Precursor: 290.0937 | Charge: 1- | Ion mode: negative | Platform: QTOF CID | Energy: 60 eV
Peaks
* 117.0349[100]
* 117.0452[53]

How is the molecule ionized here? [M-H]-. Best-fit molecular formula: C17H13N3O2. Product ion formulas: 117.0452 C7H5N2-, 117.0349 C8H5O-. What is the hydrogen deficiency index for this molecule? 13. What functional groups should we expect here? amide; benzene ring; furan; imidazole. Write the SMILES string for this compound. O=C(NCc1nc2ccccc2[nH]1)c1cc2ccccc2o1.
